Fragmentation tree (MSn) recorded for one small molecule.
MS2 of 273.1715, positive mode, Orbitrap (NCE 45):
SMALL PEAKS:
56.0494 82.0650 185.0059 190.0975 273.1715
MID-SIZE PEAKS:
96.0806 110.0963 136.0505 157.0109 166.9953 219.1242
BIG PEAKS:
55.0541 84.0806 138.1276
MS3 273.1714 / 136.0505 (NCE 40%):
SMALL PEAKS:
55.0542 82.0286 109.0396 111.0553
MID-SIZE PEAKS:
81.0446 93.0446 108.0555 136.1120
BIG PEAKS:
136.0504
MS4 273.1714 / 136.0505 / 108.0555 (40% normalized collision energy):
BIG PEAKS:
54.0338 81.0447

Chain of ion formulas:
C15H21N4O+, minus C9H15N gives C6H6N3O+, minus CO gives C5H6N3+
1. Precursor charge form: [M+H]+
2. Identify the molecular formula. C15H20N4O
3. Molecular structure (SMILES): O=c1[nH]c2cccnc2n1C1CCCN(CC2CC2)C1
